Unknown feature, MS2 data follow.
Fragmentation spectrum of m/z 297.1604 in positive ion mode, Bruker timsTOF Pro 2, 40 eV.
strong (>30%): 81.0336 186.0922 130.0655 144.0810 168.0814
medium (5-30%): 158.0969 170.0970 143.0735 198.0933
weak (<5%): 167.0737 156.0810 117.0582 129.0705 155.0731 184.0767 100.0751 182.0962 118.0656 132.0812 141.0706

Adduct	[M+H]+
Neutral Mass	296.1525
Formula	C18H20N2O2
Rdbe	10
Smiles	CN(Cc1ccco1)C(=O)CCCc1c[nH]c2ccccc12
